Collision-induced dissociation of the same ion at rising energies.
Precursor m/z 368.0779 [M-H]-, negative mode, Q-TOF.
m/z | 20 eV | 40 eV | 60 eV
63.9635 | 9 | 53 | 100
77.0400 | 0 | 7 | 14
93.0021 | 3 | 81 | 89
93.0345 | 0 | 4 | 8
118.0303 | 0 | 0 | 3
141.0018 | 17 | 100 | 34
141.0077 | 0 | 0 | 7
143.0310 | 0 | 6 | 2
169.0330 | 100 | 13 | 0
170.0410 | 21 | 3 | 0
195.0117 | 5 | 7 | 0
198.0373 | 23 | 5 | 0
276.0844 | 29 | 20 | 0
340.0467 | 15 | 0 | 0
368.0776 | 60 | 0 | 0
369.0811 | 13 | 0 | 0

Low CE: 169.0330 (C8H9O2S-) most intense. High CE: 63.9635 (O2S-) most intense.
{"fragments": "340.0467 C15H12F2NO4S-, 276.0844 C15H12F2NO2-, 198.0373 C9H6F2NO2-, 169.0330 C8H9O2S-, 141.0018 C6H5O2S-, 93.0021 C2H5O2S-, 77.0400 C6H5-, 63.9635 O2S-", "formula": "C17H17F2NO4S", "smiles": "CCS(=O)(=O)c1ccccc1C(=O)NCc1ccc(OC(F)F)cc1"}
